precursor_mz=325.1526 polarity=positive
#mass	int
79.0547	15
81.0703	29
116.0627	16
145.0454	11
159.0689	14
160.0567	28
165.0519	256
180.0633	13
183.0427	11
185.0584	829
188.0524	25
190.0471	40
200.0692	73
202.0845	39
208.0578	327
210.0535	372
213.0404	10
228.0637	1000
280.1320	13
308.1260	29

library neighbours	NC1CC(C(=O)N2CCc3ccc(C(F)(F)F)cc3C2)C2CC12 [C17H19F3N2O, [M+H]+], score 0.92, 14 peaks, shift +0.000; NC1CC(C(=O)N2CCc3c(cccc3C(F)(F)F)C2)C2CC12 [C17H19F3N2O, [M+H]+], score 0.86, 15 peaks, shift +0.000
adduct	[M+H]+
neutral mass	324.1449
formula	C17H19F3N2O
fragments	228.0637 C11H9F3NO+; 210.0535 C11H7F3N+; 185.0584 C10H8F3+
smiles	c1cc(C(F)(F)F)cc2c1CN(C(=O)C1CC(N)C3CC13)CC2
instrument	Bruker timsTOF Pro 2
collision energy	40 eV
ccs	179.4
